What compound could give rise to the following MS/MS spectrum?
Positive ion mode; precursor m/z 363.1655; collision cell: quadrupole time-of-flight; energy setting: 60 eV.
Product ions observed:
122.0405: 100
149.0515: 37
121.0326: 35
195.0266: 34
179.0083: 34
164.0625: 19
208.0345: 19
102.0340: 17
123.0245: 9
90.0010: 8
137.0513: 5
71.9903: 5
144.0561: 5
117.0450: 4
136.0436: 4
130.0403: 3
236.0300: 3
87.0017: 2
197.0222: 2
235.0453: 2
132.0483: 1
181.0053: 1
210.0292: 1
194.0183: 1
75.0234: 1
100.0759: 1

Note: [M+H]+ assumed; M = 363.1655 - 1.0073 = 362.1582 Da.
Mass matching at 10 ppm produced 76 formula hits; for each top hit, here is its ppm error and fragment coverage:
C18H23FN4OS +1.6 ppm, 99%
C16H28FN2O2PS -3.0 ppm, 89%
C16H25F2N2O3P +3.1 ppm, 87%
C10H22N10O3S -4.1 ppm, 84%
C15H21F3N4O3 +4.6 ppm, 94%
No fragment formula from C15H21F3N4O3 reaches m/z 71.9903, yet C18H23FN4OS explains it as C2H2NS+.
Preferred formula C18H23FN4OS -- +1.6 ppm, RDBE 9, strongest fragment support.
My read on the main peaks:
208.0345 C9H7FN3S+, loss of C9H17NO
179.0083 C8H4FN2S+, loss of C10H20N2O
164.0625 C8H7FN3+, loss of C10H17NOS
90.0010 C2H4NOS+, loss of C16H20FN3
71.9903 C2H2NS+, loss of C16H22FN3O
Fragment-to-structure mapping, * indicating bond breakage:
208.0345 *CSc1nnc(-c2ccccc2F)n1*
164.0625 *c1nnc(-c2ccccc2F)n1*
90.0010 *NC(=O)CS*
Assigned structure CC(C)NC(=O)CSc1nnc(-c2ccccc2F)n1C1CCCC1; molecular formula C18H23FN4OS.
